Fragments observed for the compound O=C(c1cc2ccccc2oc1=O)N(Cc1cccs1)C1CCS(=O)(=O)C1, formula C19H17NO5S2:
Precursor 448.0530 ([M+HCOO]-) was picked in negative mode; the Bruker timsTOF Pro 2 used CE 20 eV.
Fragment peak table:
High, above 30% of base peak | 404.0638 / 286.0551
Mid, 5-30% | 298.0205 / 192.0108 / 310.0248
Low, below 5% | 263.1207
